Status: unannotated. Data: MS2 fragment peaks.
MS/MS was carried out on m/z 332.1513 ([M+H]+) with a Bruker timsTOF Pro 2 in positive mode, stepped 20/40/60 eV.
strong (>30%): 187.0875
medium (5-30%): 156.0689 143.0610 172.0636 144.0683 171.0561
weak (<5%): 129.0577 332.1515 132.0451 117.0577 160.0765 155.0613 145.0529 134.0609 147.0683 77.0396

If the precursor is [M+H]+, then M = 332.1513 - 1.0073 = 331.1440 Da.
At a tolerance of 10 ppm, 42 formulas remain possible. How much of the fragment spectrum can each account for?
C16H18FN5O2 -1.3 ppm, 99%
C19H17N5O +2.2 ppm, 99%
C17H22N3O2P -2.8 ppm, 100%
C18H22ClN3O -3.4 ppm, 99%
C16H21N5OS -8.0 ppm, 99%
Tie-break: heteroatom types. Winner C19H17N5O (+2.2 ppm, RDBE 14); runner-up C17H22N3O2P needs more element kinds.
Breaking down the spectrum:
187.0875 C11H11N2O+, loss of C8H7N3
171.0561 C10H7N2O+, loss of C9H11N3
156.0689 C10H8N2+, loss of C9H10N3O
144.0683 C9H8N2+, loss of C10H10N3O
143.0610 C9H7N2+, loss of C10H11N3O
Substructures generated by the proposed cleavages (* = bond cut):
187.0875 *Cc1ccn(-c2ccc(OC)cc2)n1
171.0561 *c1ccn(-c2ccc(OC)cc2)n1
156.0689 *Cc1ccn(-c2ccc(*)cc2)n1
144.0683 *c1ccc(-n2ccc(*)n2)cc1
Solution: N-{[1-(4-methoxyphenyl)-1H-pyrazol-3-yl]methyl}quinoxalin-2-amine (C19H17N5O), SMILES COc1ccc(-n2ccc(CNc3cnc4ccccc4n3)n2)cc1.
